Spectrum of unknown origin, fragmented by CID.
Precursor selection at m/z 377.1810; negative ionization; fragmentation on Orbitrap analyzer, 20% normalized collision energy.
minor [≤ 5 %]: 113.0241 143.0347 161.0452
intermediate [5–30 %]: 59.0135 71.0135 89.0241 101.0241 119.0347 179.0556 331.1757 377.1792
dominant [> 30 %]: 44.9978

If [M+HCOO]- is correct, the neutral compound is 377.1810 - 44.9982 = 332.1828 Da.
Even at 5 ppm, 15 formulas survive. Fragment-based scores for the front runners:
C10H21FN10O2 -1.5 ppm, 100%
C16H28O7 -2.1 ppm, 100%
C12H24F4N4O2 -2.2 ppm, 95%
C11H25N8O2P -3.0 ppm, 100%
C13H28F3N2O2P -3.8 ppm, 93%
Equal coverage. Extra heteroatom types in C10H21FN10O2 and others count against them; C16H28O7 stands (-2.1 ppm, RDBE 3).
What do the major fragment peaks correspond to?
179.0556 C6H11O6-, loss of C11H18O3
119.0347 C4H7O4-, loss of C13H22O5
89.0241 C3H5O3-, loss of C14H24O6
59.0135 C2H3O2-, loss of C15H26O7; acetate or sugar cross-ring ion
44.9978 CHO2-, loss of C16H28O7
Proposed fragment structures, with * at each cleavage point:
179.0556 *OC1OC(CO)C(O)C(O)C1O
119.0347 *OC(CO)C(O)C(*)O
Final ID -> CC(C)C1=CCC(C)(O)C(OC2OC(CO)C(O)C(O)C2O)C1 | C16H28O7
Other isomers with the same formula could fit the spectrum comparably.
